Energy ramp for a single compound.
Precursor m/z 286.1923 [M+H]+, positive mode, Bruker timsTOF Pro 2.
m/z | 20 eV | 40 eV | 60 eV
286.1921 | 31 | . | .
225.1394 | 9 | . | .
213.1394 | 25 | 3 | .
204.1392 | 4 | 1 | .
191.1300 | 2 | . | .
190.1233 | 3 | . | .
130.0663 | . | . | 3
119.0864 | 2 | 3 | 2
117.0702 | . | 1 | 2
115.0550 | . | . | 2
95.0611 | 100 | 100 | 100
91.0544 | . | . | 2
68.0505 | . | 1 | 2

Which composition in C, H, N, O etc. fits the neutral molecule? C17H23N3O. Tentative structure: CCc1ccc(C2CN(Cc3ccnn3C)CCO2)cc1.
